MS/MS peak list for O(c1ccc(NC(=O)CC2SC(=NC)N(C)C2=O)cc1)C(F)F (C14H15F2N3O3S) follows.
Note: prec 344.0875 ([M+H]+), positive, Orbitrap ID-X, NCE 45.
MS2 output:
240.0473  20; 212.0524  9; 185.0380  22; 157.0429  100; 112.0390  23;
105.0477  22; 74.0055  10; 71.0599  8; 55.0176  20
